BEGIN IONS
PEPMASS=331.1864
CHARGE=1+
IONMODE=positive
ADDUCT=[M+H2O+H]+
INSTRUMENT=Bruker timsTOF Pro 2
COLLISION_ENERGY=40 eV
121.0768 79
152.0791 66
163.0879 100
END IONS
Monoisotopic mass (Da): 312.1699
Candidate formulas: C13H26F2N2O2S (+0.8 ppm), C16H20N6O (-4.2 ppm), C13H29O6P (-5.2 ppm), C13H23F3N2O3 (+7.9 ppm), C17H26FO2P (+10.0 ppm); 29 CHNOPSFCl formulas within 10 ppm
Top-ranked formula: C16H20N6O
Total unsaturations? 10
Substructure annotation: nitrile; urea; pyridine; pyrazole
Putative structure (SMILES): CCC(NC(=O)Nc1nn(C(C)C)cc1C#N)c1ccncc1
